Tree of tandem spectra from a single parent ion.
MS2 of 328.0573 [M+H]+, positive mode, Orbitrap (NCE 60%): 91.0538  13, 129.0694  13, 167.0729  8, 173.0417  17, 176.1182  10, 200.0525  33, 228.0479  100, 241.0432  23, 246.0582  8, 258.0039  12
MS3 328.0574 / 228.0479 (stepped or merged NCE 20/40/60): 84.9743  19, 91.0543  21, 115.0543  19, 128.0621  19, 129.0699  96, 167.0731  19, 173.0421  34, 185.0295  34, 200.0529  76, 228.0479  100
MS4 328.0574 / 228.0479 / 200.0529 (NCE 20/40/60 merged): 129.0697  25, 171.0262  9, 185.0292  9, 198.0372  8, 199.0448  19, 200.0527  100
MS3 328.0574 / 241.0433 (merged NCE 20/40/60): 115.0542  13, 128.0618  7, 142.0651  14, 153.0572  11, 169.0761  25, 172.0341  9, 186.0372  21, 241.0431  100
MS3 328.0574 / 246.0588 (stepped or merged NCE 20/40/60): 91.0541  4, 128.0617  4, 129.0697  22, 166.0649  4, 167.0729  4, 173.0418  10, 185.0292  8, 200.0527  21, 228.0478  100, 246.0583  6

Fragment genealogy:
C16H14N3OS2+, minus C3H5NS gives C13H9N2OS+
{"formula": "C16H13N3OS2", "name": "3-methyl-8-(4-methylphenyl)-2H,6H-thieno[3',2':4,5]pyrimido[2,1-b][1,3,4]thiadiazin-6-one", "smiles": "CC1=Nn2c(nc3cc(-c4ccc(C)cc4)sc3c2=O)SC1"}
